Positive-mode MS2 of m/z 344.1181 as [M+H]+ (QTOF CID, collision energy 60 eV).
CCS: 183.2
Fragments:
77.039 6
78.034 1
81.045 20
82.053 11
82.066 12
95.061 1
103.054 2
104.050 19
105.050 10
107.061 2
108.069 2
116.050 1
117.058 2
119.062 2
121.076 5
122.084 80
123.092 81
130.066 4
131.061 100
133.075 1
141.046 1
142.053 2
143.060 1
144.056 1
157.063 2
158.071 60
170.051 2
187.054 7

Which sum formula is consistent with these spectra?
C16H17N5O2S
What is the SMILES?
O=S(=O)(Nc1ccc(-c2cn[nH]c2)cc1)c1cnc2n1CCCC2
